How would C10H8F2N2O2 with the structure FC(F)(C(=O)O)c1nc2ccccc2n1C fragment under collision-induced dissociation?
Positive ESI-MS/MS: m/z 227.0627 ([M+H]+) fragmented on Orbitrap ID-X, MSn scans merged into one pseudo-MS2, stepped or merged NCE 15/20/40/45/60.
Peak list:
LARGE (>30%): m/z 227.0632 [C10H9F2N2O2+], 181.0571 [C9H7F2N2+]
MEDIUM (5-30%): m/z 177.0658, 166.0336 [C8H4F2N2+], 131.0600 [C8H7N2+], 92.0492
SMALL (<5%): m/z 165.0457 [C8H6FN2O+], 143.0601 [C9H7N2+], 140.0305, 123.0352, 116.0369 [C7H4N2+], 113.0396, 104.0492, 75.0228, 65.0383
